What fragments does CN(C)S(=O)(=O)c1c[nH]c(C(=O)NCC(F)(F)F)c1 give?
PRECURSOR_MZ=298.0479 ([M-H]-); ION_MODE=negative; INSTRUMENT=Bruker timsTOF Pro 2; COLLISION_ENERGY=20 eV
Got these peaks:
#1 {151.0315, 47} [C7H4FN2O-]
#2 {190.0366, 42}
#3 {194.0737, 55}
#4 {214.9941, 136} [C7H4FN2O3S-]
#5 {253.9977, 51} [C7H5F3N2O3S-]
#6 {258.0354, 899} [C9H9FN3O3S-]
#7 {278.0422, 177} [C9H10F2N3O3S-]
#8 {298.0480, 1000} [C9H11F3N3O3S-]
